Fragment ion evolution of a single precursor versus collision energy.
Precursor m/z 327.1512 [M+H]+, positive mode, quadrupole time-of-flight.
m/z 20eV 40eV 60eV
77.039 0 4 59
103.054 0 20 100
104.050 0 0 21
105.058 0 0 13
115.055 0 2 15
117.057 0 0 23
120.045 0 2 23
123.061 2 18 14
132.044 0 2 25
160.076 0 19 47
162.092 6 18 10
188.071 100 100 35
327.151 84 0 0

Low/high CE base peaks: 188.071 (C11H10NO2+) / 103.054 (C8H7+).
1. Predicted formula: C19H19FN2O2
2. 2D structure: O=C(NCCc1cccc(F)c1)c1ccc(N2CCCC2=O)cc1
